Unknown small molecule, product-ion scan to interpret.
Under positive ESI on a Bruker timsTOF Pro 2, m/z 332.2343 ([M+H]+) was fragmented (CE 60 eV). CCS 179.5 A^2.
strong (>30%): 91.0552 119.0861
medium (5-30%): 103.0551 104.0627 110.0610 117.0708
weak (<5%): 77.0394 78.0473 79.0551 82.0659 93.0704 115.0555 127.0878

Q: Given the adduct [M+H]+, what is the neutral mass? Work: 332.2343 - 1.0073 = 331.2270 Da.
How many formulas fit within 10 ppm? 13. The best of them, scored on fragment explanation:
C12H29N9S +1.1 ppm, 83%
C19H29N3O2 +3.2 ppm, 100%
C14H27F2N7 -7.8 ppm, 83%
C12H26FN9O +7.8 ppm, 88%
C24H29N -9.0 ppm, 96%
Checked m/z 110.0610 again - fits C6H8NO+ under C19H29N3O2, nothing fits under C24H29N.
We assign C19H29N3O2, which fits the MS/MS peaks best (+3.2 ppm; RDBE = 7).
Annotated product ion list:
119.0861 C9H11+, loss of C10H19N3O2
117.0708 C9H9+, loss of C10H21N3O2
115.0555 C9H7+, loss of C10H23N3O2
110.0610 C6H8NO+, loss of C13H22N2O
104.0627 C8H8+, loss of C11H22N3O2
103.0551 C8H7+, loss of C11H23N3O2
91.0552 C7H7+, loss of C12H23N3O2; benzyl/tropylium
82.0659 C5H8N+, loss of C14H22N2O2
77.0394 C6H5+, loss of C13H25N3O2; phenyl
Fragmentation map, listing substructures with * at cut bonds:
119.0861 *Cc1cccc(C)c1C
117.0708 *Cc1cccc(C)c1C
110.0610 *CCN1CC(*)CC1=O
104.0627 *c1cccc(C)c1C
Identification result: 4-{[(2,3-dimethylphenyl)methyl]amino}-1-[2-(morpholin-4-yl)ethyl]pyrrolidin-2-one (C19H29N3O2) with SMILES Cc1cccc(CNC2CC(=O)N(CCN3CCOCC3)C2)c1C.
